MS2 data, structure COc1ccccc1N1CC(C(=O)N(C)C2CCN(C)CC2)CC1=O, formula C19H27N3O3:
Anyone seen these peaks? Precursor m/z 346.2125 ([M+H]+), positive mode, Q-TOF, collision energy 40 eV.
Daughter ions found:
70.0655 ... 0.06; 96.0811 ... 0.04; 98.0969 ... 1.00; 118.0660 ... 0.02; 120.0450 ... 0.12; 121.0527 ... 0.34; 136.0764 ... 0.89; 152.1078 ... 0.02; 162.0922 ... 0.05; 183.1497 ... 0.04; 190.0870 ... 0.03
